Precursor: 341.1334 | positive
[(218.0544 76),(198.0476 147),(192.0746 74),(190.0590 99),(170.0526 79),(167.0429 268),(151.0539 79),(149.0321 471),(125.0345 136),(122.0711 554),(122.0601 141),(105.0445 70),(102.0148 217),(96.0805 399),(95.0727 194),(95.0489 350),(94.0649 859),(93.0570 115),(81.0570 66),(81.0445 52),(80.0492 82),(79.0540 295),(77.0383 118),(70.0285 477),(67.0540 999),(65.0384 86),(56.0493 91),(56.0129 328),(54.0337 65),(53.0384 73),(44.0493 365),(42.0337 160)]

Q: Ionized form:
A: [M+H]+
Q: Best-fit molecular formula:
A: C14H15F3N6O
Q: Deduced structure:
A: n1[nH]nc2c1CC(C(=O)N1CCn3c(cnc3C(F)(F)F)C1)CC2
Q: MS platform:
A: Orbitrap ID-X
Q: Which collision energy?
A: NCE 60
